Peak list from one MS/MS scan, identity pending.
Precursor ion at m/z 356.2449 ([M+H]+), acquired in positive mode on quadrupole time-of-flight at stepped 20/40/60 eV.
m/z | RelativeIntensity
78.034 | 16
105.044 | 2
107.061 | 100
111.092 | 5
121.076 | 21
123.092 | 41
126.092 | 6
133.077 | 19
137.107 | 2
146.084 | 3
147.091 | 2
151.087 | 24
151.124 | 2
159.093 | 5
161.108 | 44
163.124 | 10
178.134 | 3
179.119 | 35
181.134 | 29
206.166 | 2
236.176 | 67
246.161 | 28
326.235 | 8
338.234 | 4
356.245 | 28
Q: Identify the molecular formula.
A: C20H29N5O
Q: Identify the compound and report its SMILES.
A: Cc1nn(C)c(C)c1C1OCCC1NC1CCN(c2ccccn2)CC1
